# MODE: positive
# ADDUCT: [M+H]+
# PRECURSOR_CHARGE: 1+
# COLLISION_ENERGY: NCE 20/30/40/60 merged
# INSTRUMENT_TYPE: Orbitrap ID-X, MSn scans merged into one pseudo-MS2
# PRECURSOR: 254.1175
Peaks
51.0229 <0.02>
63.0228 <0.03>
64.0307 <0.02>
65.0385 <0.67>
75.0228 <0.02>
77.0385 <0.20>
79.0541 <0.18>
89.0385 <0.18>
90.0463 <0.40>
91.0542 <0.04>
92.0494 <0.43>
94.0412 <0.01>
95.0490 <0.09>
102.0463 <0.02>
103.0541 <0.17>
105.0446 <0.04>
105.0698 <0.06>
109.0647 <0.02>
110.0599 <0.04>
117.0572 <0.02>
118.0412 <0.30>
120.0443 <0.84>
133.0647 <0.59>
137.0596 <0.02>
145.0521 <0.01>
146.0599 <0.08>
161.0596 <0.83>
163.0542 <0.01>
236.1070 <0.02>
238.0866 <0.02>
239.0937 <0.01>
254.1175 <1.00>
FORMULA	C16H15NO2
SMILES	c1cc(C(=O)C=Cc2ccc(OC)cc2)ccc1N
